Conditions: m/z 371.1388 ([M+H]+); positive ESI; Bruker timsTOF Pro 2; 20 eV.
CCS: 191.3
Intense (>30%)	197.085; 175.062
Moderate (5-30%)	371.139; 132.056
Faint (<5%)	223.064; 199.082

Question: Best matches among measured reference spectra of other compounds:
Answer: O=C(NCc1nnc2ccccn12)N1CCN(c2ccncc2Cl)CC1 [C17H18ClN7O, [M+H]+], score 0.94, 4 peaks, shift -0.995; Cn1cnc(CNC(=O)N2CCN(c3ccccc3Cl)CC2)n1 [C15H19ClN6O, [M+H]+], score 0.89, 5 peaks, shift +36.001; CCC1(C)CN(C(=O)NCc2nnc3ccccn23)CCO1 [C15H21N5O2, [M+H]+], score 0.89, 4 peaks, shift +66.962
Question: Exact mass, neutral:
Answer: 370.1309
Question: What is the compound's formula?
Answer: C18H19ClN6O
Question: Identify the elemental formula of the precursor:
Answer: C18H20ClN6O+
Question: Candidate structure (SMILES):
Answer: O=C(NCc1nnc2ccccn12)N1CCN(c2ccccc2Cl)CC1
